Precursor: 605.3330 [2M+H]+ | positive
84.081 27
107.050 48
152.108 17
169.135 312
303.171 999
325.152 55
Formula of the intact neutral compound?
C17H22N2O3
Annotated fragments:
303.171 C17H23N2O3+, 169.135 C9H17N2O+, 107.050 C7H7O+
Do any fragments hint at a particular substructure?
107.050 = hydroxybenzyl, 84.081 = tetrahydropyridinium (piperidine type)
functional_groups:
amide, lactam, phenol, benzene ring, piperidine
Structure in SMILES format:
O=C(Cc1ccc(O)cc1)N1CCC(N2CCCC2=O)CC1
Which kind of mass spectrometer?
Bruker timsTOF Pro 2
CE:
stepped 20/40/60 eV
CCS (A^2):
240.8
